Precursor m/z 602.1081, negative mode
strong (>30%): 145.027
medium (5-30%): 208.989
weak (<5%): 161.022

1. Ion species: [M-H]-
2. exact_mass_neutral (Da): 603.1150
3. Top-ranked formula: C27H23F6NO6S
4. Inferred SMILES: CC(C)(CC1CN(S(=O)(=O)c2cccc(C(F)(F)F)c2)c2cc(-c3cc(F)cc(OC(F)F)c3)ccc2O1)C(=O)O
5. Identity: Cintirorgon
6. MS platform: Orbitrap ID-X
7. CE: 60% (normalized)
